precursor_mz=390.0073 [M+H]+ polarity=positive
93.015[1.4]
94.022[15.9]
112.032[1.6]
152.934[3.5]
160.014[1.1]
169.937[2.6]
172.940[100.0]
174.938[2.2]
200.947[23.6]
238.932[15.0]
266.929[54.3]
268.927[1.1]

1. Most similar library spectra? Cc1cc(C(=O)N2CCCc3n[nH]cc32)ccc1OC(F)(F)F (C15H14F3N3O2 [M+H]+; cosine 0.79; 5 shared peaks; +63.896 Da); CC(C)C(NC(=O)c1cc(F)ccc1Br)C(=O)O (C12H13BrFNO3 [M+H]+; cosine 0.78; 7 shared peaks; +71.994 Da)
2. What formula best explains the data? C14H11BrF3N3O2
3. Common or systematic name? 4-[4-bromo-3-(trifluoromethoxy)benzoyl]-2H,4H,5H,6H,7H-pyrazolo[4,3-b]pyridine
4. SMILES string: O=C(c1ccc(Br)c(OC(F)(F)F)c1)N1CCCc2n[nH]cc21
5. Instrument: Bruker timsTOF Pro 2
6. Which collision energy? 60 eV
